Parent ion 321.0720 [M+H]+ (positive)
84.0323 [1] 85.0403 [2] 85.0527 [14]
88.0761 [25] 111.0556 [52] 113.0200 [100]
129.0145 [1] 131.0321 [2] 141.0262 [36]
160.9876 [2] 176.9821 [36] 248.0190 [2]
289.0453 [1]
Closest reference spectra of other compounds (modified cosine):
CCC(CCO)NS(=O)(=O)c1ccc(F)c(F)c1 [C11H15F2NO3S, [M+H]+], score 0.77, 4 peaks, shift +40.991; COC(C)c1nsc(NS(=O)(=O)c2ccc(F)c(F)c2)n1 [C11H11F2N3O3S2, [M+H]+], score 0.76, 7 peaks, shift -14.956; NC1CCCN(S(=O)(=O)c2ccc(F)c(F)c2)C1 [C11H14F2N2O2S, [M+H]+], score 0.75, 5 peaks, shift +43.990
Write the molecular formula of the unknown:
C12H14F2N2O4S
Which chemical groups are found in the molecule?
lactam, methoxy, sulfonamide, benzene ring, aryl fluoride
What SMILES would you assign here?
COCCN1CN(S(=O)(=O)c2ccc(F)c(F)c2)CC1=O
MS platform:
Bruker timsTOF Pro 2
Which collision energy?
40 eV
CCS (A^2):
166.9
